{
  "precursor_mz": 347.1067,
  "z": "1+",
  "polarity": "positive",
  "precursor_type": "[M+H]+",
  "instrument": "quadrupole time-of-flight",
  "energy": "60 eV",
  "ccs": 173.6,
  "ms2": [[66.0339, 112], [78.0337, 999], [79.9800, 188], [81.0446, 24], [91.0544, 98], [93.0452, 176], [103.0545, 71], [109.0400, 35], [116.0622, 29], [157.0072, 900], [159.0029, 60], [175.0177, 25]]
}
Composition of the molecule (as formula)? C17H18N2O4S. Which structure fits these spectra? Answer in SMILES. COC(=O)c1ccc(S(=O)(=O)NC2(c3ccccc3)CCC2)cn1.
